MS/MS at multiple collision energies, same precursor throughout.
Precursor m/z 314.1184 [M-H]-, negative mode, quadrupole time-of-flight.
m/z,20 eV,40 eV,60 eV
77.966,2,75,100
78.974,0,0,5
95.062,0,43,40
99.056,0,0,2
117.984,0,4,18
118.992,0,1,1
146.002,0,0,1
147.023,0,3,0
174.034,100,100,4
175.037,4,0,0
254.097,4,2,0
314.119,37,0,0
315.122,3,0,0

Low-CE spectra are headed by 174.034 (C5H8N3O2S-); high-CE spectra are headed by 77.966 (NO2S-).
Q: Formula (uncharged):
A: C13H21N3O4S
Q: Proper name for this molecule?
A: 2-[1-(1-ethyl-1H-pyrazole-4-sulfonamido)cyclohexyl]acetic acid
Q: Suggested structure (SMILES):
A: CCn1cc(S(=O)(=O)NC2(CC(=O)O)CCCCC2)cn1
